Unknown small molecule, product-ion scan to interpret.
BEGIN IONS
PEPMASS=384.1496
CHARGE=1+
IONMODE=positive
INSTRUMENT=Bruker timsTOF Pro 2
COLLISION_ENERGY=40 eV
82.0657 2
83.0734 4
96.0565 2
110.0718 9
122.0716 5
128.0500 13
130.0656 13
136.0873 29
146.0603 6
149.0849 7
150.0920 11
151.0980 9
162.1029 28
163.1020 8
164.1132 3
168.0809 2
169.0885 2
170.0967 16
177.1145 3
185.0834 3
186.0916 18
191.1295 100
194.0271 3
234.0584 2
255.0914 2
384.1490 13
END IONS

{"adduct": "[M+H]+", "neutral_mass": "383.1416", "precursor_ion": "C19H22N5O2S+", "fragments": "191.1295 C10H15N4+; 162.1029 C9H12N3+; 151.0980 C7H11N4+; 136.0873 C7H10N3+; 130.0656 C9H8N+; 128.0500 C9H6N+; 122.0716 C6H8N3+; 110.0718 C5H8N3+", "formula": "C19H21N5O2S", "rdbe": "12", "groups": "sulfonamide, benzene ring, pyridine, piperidine", "smiles": "O=S(=O)(c1cnc2ccccc2c1)N1CCCC(c2nncn2C2CC2)C1", "name": "3-{[3-(4-cyclopropyl-4H-1,2,4-triazol-3-yl)piperidin-1-yl]sulfonyl}quinoline"}
